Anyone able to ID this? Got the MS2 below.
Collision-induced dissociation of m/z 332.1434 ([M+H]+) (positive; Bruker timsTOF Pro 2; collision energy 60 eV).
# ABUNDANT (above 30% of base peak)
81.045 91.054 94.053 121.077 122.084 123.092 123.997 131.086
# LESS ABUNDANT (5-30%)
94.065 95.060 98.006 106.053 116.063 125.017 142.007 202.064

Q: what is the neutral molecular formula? C17H21N3O2S. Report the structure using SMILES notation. Cc1ccc2c(c1)CCC2NS(=O)(=O)c1cnn2c1CCCC2. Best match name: N-(5-methyl-2,3-dihydro-1H-inden-1-yl)-4H,5H,6H,7H-pyrazolo[1,5-a]pyridine-3-sulfonamide.
